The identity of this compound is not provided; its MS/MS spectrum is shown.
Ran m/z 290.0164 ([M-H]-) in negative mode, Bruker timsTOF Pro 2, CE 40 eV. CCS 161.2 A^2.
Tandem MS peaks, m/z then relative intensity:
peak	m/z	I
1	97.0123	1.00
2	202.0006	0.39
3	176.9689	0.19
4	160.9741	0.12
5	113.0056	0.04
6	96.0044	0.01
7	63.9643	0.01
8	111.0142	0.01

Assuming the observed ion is [M-H]-, M is 290.0164 + 1.0073 = 291.0237 Da.
Formula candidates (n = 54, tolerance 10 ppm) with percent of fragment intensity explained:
C8H7F2N5O3S -0.3 ppm, 100%
C10H13NO5S2 +0.6 ppm, 100%
C9H11FN3O3PS -2.1 ppm, 100%
C6H12F2N3O4PS -6.0 ppm, 100%
Explained-intensity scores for C10H13NO5S2 and C8H7F2N5O3S are indistinguishable; the molecular formula is C10H13NO5S2 (+0.6 ppm, RDBE 5).
Product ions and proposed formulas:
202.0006 C7H8NO2S2-, loss of C3H4O3
160.9741 C5H5O2S2-, loss of C5H7NO3
97.0123 C5H5S-, loss of C5H7NO5S
Fragments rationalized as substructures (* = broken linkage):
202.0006 *CCN(*)S(=O)(=O)c1ccc(C)s1
160.9741 *S(=O)(=O)c1ccc(C)s1
97.0123 *c1ccc(C)s1
The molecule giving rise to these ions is Cc1ccc(S(=O)(=O)N2CCOCC2C(=O)O)s1 (C10H13NO5S2).
